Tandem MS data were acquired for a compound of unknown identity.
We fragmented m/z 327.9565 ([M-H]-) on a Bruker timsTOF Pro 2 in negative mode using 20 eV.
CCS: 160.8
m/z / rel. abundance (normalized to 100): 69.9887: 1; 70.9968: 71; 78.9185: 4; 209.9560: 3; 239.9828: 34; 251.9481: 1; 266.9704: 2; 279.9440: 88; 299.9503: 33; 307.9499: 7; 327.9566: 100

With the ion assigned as [M-H]-, the free molecule has mass 327.9565 + 1.0073 = 328.9638.
The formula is C11H9BrFN3OS (+1.2 ppm, RDBE 8).
My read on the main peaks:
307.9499 C11H7BrN3OS-, loss of hydrogen fluoride (FH)
209.9560 C8H5BrNO-, loss of C3H3FN2S
78.9185 Br-, loss of C11H8FN3OS; bromide
Structure: Cc1nnsc1C(=O)Nc1ccc(Br)c(C)c1F (C11H9BrFN3OS).
